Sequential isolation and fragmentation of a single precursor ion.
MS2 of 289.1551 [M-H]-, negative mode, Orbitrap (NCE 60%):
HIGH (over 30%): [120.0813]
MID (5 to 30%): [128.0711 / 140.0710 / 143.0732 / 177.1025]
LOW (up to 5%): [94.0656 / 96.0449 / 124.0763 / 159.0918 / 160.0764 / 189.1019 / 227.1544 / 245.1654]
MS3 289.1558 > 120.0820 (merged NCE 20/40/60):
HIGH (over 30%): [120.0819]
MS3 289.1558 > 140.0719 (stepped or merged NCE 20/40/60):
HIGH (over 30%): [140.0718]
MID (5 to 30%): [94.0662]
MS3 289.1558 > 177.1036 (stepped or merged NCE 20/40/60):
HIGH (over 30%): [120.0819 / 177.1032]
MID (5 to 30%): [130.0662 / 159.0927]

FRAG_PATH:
C16H21N2O3- -(C8H11NO3)-> C8H10N-
C16H21N2O3- -(C9H11NO)-> C7H10NO2-
C16H21N2O3- -(C6H8O2)-> C10H13N2O-
Provide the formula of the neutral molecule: C16H22N2O3
Candidate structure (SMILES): Cc1ccc(NC(=O)CN2CCC(C(=O)O)CC2)c(C)c1
